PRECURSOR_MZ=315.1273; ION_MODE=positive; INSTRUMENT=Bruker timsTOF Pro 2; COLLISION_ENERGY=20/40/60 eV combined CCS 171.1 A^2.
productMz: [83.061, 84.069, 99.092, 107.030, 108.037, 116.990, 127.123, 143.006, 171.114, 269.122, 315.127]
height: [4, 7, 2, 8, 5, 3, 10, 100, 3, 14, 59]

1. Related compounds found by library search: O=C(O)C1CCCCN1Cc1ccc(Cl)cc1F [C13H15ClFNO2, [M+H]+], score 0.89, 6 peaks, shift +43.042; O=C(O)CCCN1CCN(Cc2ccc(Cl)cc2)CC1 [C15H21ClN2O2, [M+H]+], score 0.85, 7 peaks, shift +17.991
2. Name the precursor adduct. [M+H]+
3. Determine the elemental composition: C15H20ClFN2O2
4. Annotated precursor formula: C15H21ClFN2O2+
5. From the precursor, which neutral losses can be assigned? CH2O2 (formic acid (or H2O + CO)) to 269.122
6. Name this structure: 2-{4-[(2-chloro-4-fluorophenyl)methyl]piperazin-1-yl}butanoic acid
7. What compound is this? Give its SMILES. CCC(C(=O)O)N1CCN(Cc2ccc(F)cc2Cl)CC1
